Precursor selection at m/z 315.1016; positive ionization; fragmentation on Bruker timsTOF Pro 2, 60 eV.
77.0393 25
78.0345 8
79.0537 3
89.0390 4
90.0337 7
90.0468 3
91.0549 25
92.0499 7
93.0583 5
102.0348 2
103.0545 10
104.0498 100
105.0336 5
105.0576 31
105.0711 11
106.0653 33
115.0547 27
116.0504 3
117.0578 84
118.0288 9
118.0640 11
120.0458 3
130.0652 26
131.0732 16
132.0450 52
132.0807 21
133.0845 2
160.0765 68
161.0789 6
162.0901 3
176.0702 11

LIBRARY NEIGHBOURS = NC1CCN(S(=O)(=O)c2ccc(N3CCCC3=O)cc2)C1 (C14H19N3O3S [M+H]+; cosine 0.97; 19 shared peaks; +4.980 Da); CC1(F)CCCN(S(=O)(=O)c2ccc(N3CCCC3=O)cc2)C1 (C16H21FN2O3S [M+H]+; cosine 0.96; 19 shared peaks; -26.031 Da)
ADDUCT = [M+H]+
FORMULA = C13H18N2O5S
GROUPS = lactam, alcohol, sulfonamide, benzene ring
SMILES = O=C1CCCN1c1ccc(S(=O)(=O)NC(CO)CO)cc1
NAME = N-(1,3-dihydroxypropan-2-yl)-4-(2-oxopyrrolidin-1-yl)benzene-1-sulfonamide
